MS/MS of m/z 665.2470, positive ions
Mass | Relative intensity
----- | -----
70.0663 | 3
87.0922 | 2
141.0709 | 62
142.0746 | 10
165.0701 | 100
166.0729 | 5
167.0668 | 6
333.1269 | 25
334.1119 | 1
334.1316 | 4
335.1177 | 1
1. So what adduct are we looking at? [2M+H]+
2. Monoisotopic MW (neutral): 332.1195
3. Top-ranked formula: C17H20N2O3S
4. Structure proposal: CS(=O)(=O)NC1CCN(C(=O)Cc2cccc3ccccc23)C1
5. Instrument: Bruker timsTOF Pro 2
6. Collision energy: 60 eV
7. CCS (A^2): 241.0
